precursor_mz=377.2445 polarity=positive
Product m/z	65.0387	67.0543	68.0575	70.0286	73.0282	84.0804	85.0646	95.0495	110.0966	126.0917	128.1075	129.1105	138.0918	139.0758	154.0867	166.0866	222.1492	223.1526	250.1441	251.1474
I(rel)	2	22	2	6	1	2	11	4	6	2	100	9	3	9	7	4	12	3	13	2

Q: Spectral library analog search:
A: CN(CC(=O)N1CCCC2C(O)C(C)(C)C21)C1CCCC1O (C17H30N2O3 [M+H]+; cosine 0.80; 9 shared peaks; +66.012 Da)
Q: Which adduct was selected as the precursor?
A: [M+H]+
Q: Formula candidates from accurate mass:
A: C22H28N6 (-0.9 ppm), C19H37O5P (-1.7 ppm), C21H32N2O4 (+2.7 ppm), C22H33FN2S (+6.3 ppm); 34 CHNOPSFCl formulas within 10 ppm
Q: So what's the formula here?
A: C21H32N2O4
Q: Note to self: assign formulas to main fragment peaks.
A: 250.1441 C14H20NO3+; 222.1492 C13H20NO2+; 154.0867 C8H12NO2+; 139.0758 C8H11O2+; 128.1075 C7H14NO+; 85.0646 C5H9O+; 70.0286 C3H4NO+; 67.0543 C5H7+
Q: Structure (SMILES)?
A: C1COC2CCCC2N1C(=O)C1CCC(C(=O)N2CCOC3CCCC32)C1
Q: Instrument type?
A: Bruker timsTOF Pro 2
Q: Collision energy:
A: 60 eV
Q: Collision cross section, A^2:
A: 196.1
